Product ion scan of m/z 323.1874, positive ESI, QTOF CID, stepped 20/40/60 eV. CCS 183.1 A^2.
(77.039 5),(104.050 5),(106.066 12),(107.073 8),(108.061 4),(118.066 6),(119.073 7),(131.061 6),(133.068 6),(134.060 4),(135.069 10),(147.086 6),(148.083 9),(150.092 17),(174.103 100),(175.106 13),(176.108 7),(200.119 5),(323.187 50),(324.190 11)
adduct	[M+H]+
formula	C19H22N4O
fragments	176.108 C11H14NO+, 174.103 C10H12N3+, 150.092 C9H12NO+, 107.073 C7H9N+, 106.066 C7H8N+
diagnostic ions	77.039 = phenyl
rdbe	11
smiles	COc1cccc(N2CCN(c3nc(C)cc(C)c3C#N)CC2)c1
name	2-[4-(3-methoxyphenyl)piperazin-1-yl]-4,6-dimethylpyridine-3-carbonitrile
